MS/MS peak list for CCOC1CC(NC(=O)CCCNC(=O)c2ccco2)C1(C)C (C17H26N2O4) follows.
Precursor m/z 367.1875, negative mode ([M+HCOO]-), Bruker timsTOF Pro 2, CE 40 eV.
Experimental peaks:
82.0307 214 C4H4NO-
84.0456 276 C4H6NO-
110.0247 759 C5H4NO2-
132.0451 86 C8H6NO-
134.0582 180
150.0553 99 C8H8NO2-
178.0511 999 C9H8NO3-
257.1262 40
311.1987 126 C16H27N2O4-
321.1830 689 C17H25N2O4-
CCS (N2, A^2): 192.9
